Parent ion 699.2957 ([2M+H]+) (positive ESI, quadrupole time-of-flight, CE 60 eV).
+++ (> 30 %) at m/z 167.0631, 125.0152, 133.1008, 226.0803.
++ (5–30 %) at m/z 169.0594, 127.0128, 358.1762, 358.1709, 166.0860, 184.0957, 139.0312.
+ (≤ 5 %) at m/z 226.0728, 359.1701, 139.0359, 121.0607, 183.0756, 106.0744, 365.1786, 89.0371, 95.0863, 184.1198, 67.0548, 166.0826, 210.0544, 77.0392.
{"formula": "C19H24ClNO3", "groups": "carboxylic acid, amide, benzene ring, aryl chloride", "smiles": "CC(C)C(NC(=O)C1CC2(CC(C(=O)O)C2)C1)c1ccc(Cl)cc1"}
